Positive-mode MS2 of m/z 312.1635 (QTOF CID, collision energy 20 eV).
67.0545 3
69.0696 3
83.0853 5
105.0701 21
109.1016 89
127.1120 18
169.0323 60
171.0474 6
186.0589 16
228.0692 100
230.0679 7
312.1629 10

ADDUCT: [M+H-H2O]+
FORMULA: C16H27NO4S
FRAGMENTS: 228.0692 C10H14NO3S+, 169.0323 C8H9O2S+, 127.1120 C8H15O+, 109.1016 C8H13+, 105.0701 C8H9+
GROUPS: alcohol, sulfonamide, benzene ring
SMILES: Cc1ccc(C)c(S(=O)(=O)NC(CO)CC(O)C(C)(C)C)c1
